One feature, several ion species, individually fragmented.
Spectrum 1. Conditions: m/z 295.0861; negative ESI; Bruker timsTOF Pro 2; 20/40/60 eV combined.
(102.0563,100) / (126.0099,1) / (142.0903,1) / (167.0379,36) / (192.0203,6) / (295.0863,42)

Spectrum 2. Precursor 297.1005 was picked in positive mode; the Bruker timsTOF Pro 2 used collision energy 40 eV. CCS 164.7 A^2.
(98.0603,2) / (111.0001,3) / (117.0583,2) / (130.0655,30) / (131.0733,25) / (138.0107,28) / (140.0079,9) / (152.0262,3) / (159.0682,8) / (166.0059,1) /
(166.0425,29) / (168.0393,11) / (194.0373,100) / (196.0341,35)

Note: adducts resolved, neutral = 296.0934 from 295.0861 as [M-H]-; 296.0932 from 297.1005 as [M+H]+.
formula: C14H17ClN2O3
fragments: from the [M-H]- precursor, 192.0203 C10H7ClNO-; 167.0379 C8H8ClN2-; 102.0563 C4H8NO2-
smiles: CC(C)(O)C(=O)NC1CC(=O)N(c2ccccc2Cl)C1
